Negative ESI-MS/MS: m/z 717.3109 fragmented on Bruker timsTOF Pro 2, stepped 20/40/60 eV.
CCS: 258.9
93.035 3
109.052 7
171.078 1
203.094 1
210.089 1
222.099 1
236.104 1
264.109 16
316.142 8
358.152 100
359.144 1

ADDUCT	[2M-H]-
FORMULA	C17H21N5O4
PRECURSOR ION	C34H41N10O8-
FRAGMENTS	358.152 C17H20N5O4-; 316.142 C15H18N5O3-; 109.052 C4H5N4-
SMILES	CC(=O)N1CC(O)CC1C(=O)NCc1nc(COc2ccccc2)n[nH]1
